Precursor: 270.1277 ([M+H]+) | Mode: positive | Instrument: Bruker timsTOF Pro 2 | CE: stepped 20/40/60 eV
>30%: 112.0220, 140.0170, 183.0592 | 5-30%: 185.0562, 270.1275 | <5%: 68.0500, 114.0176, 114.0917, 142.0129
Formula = C12H19N3O2S
Smiles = CCc1ncc(C(=O)NCCN2CCOCC2)s1
